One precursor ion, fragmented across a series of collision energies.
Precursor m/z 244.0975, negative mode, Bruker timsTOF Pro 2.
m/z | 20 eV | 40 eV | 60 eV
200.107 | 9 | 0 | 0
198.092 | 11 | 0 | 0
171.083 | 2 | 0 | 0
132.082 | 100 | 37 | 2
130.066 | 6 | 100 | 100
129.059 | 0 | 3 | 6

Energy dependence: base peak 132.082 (C9H10N-) at low CE -> 130.066 (C9H8N-) at high CE.
adduct	[M-H]-
fragments	198.092 C13H12NO-, 132.082 C9H10N-, 130.066 C9H8N-
formula	C14H15NO3
smiles	Cc1ccc2c(c1)N(C(=O)C1(C(=O)O)CC1)CC2
